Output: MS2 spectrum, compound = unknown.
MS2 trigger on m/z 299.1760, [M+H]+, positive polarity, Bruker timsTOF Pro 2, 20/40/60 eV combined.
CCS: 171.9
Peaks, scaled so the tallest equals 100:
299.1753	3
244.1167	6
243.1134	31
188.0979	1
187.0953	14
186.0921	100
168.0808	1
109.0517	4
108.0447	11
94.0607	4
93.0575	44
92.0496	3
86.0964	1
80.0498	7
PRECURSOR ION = C18H23N2O2+
FRAGMENTS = 243.1134 C14H15N2O2+, 186.0921 C12H12NO+, 108.0447 C6H6NO+, 93.0575 C6H7N+, 80.0498 C5H6N+
NEUTRAL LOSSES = C4H8 (butene) to 243.1134
FORMULA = C18H22N2O2
RDBE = 9
GROUPS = amide, secondary amine, benzene ring
SMILES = CC(C)(C)NCC(=O)Nc1ccccc1Oc1ccccc1
